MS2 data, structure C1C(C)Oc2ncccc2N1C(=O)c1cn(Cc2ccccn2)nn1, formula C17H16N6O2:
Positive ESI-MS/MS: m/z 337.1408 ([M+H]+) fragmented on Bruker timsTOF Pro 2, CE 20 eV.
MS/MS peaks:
strong (30-100%) | 159.056, 337.141
medium (5-30%) | 92.050, 131.061, 173.072, 187.062, 191.082, 201.066, 217.085, 309.135
weak (0-5%) | 109.076, 119.061, 145.076, 151.087, 161.071, 163.087, 171.092, 203.082, 268.096, 292.108
Ion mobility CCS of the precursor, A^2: 182.5
